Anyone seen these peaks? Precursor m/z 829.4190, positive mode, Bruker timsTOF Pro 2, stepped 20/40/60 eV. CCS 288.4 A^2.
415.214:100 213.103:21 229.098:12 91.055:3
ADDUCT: [2M+H]+
FORMULA: C25H26N4O2
FRAGMENTS: 415.214 C25H27N4O2+, 229.098 C13H13N2O2+, 213.103 C13H13N2O+
DIAGNOSTIC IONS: 91.055 = benzyl/tropylium
SMILES: Cc1nn(Cc2ccccc2)c(C)c1C(=O)N1CCC(c2nc3ccccc3o2)CC1
NAME: 2-[1-(1-benzyl-3,5-dimethyl-1H-pyrazole-4-carbonyl)piperidin-4-yl]-1,3-benzoxazole
